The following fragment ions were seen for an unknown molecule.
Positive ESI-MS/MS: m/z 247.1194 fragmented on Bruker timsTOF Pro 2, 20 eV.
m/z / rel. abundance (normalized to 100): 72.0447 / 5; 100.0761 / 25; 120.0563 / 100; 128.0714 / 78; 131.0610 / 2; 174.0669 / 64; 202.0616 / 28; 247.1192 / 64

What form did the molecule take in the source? [M+H]+. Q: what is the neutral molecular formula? C12H14N4O2. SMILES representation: CN(C)C(=O)CCc1nc(-c2ccccn2)no1.
